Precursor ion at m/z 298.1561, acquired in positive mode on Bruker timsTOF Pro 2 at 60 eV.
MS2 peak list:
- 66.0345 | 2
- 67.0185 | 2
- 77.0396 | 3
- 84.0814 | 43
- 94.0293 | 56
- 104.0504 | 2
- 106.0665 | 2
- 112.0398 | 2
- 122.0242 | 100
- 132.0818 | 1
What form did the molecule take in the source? [M+H]+
MONOISOTOPIC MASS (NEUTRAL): 297.1477
Possible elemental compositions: C17H19N3O2 (+3.7 ppm), C9H24ClN7S (-4.8 ppm), C22H19N (-9.8 ppm); 22 CHNOPSFCl formulas within 10 ppm
Based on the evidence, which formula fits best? C17H19N3O2
Precursor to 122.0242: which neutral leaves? C11H16N2
RDB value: 10
Translate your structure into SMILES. O=C(c1cccnc1O)N1CCCC(Nc2ccccc2)C1
Give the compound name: 3-[3-(phenylamino)piperidine-1-carbonyl]pyridin-2-ol
